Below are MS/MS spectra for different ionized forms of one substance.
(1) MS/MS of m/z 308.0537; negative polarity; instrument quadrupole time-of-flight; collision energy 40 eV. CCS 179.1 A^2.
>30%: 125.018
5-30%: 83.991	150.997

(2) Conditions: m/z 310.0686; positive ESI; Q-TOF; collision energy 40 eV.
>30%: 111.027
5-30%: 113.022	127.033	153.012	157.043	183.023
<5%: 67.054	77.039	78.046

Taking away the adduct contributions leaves 309.0610 from 308.0537 as [M-H]-, 309.0613 from 310.0686 as [M+H]+.
{"formula": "C13H15N3O2S2", "fragments": "from the [M+H]+ precursor, 183.023 C7H7N2O2S+, 157.043 C6H9N2OS+, 153.012 C6H5N2OS+, 127.033 C5H7N2S+, 111.027 C6H7S+", "smiles": "Cc1ccc(CNC(=O)Nc2nc3c(s2)COCC3)s1", "name": "3-[(5-methylthiophen-2-yl)methyl]-1-{4H,6H,7H-pyrano[4,3-d][1,3]thiazol-2-yl}urea"}
